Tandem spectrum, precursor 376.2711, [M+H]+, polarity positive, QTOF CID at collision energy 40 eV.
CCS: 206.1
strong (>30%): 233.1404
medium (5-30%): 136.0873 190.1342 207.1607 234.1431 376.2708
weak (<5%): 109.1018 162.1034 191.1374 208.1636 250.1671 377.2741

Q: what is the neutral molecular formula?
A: C20H33N5O2
Q: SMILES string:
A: C1(NC(=O)NC2CC(C)(C)OC2(C)C)CCN(c2cc(C)nc(C)n2)CC1
